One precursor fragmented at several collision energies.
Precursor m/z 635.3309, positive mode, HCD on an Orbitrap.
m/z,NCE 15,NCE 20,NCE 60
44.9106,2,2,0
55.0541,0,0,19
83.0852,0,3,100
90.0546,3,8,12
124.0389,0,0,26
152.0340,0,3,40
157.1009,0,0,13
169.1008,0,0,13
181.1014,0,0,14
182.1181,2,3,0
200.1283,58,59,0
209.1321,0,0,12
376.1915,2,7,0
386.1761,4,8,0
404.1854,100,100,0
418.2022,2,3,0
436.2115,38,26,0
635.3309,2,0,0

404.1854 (C25H26NO4+) rules the low-energy spectrum, and 83.0852 (C6H11+) rules the high-energy one.
1. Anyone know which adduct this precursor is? [M+H-H2O]+
2. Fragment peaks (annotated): 436.2115 C26H30NO5+; 404.1854 C25H26NO4+; 200.1283 C10H18NO3+; 124.0389 C6H6NO2+; 90.0546 C3H8NO2+; 83.0852 C6H11+; 55.0541 C4H7+
3. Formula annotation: C36H48N2O9
4. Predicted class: Organic acids and derivatives / Carboxylic acids and derivatives
5. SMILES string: COC1C=CC=CC=CCC(OC(=O)C(C)NC(=O)C2CCCCC2)C(C)C(O)C(C)=CCCC2=C(O)C(=O)C=C(NC(=O)C1)C2=O
6. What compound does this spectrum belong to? Hydroxymycotrienin A
